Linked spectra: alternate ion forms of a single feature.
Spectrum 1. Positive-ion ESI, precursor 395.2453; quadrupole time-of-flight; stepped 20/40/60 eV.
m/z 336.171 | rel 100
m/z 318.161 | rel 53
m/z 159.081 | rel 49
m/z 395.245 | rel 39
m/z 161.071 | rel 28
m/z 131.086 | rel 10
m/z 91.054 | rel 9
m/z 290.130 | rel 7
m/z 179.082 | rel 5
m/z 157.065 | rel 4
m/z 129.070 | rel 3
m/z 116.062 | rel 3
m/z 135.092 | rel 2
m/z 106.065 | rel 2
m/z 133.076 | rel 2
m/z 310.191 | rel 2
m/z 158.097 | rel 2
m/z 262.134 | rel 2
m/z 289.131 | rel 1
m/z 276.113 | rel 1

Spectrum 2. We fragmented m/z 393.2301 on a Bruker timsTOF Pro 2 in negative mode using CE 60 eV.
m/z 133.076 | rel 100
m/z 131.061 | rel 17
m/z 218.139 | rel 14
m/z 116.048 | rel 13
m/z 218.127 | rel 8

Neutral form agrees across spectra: 394.2380 from 395.2453 as [M+H]+; 394.2374 from 393.2301 as [M-H]-.
formula: C23H30N4O2
fragments: from the [M+H]+ precursor, 336.171 C20H22N3O2+; 318.161 C20H20N3O+; 161.071 C9H9N2O+; 159.081 C11H11O+; 131.086 C10H11+
smiles: CC(C)NC(=O)c1cnn2c1CC(CNC(=O)c1ccc3c(c1)CCCC3)CC2
